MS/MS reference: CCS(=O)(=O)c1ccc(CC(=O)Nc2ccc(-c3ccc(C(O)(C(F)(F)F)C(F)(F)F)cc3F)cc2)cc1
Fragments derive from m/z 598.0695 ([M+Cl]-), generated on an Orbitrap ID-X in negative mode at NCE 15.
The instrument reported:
dominant: m/z 562.091 [C25H19F7NO4S-]
intermediate: m/z 378.035 / 598.068
minor: m/z 183.048 [C9H11O2S-] / 112.985
